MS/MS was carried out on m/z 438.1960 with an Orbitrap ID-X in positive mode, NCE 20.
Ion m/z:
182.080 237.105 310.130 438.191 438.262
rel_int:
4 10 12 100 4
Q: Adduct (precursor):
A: [M+H]+
Q: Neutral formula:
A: C23H27N5O2S
Q: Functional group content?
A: aniline nitrogen; sulfonamide; benzene ring; imidazole; pyrazole
Q: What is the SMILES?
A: CCCn1c(CCc2cccc(NS(=O)(=O)c3cnn(CC)c3)c2)nc2ccccc21
Q: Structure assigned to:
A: 1-ETHYL-N-{3-[2-(1-PROPYL-1H-1,3-BENZODIAZOL-2-YL)ETHYL]PHENYL}-1H-PYRAZOLE-4-SULFONAMIDE
